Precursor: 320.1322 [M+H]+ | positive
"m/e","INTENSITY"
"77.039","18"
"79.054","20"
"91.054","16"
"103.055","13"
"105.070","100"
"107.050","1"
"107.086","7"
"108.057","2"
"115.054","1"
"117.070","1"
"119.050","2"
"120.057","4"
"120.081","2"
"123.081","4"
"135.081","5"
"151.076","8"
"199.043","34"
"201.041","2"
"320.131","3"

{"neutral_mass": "319.1242", "formula": "C17H21NO3S", "fragments": "199.043 C9H11O3S+, 135.081 C9H11O+, 107.086 C8H11+, 105.070 C8H9+, 103.055 C8H7+, 91.054 C7H7+, 79.054 C6H7+, 77.039 C6H5+", "diagnostic_ions": "91.054 = benzyl/tropylium; 77.039 = phenyl", "groups": "methoxy; sulfonamide; benzene ring", "smiles": "COc1cc(C)c(C)cc1S(=O)(=O)NCCc1ccccc1", "instrument": "Bruker timsTOF Pro 2", "collision_energy": "20/40/60 eV combined", "ccs": "171.8"}
